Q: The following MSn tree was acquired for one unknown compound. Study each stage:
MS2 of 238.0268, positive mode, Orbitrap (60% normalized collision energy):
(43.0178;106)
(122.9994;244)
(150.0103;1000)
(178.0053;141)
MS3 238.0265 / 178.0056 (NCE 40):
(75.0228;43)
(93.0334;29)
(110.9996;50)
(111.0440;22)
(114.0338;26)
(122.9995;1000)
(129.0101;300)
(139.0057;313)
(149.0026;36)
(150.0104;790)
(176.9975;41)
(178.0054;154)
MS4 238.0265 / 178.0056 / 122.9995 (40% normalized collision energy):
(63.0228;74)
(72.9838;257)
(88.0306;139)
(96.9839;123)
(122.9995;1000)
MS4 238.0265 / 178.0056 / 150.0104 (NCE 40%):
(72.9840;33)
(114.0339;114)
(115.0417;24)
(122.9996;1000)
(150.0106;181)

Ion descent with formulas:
C11H9ClNO3+, minus C2H4O2 gives C9H5ClNO+, minus C2HNO gives C7H4Cl+
C11H9ClNO3+, minus C2H4O2 gives C9H5ClNO+, minus CO gives C8H5ClN+
{"adduct": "[M+H]+", "formula": "C11H8ClNO3", "smiles": "Cc1oc(-c2ccc(Cl)cc2)nc1C(=O)O"}
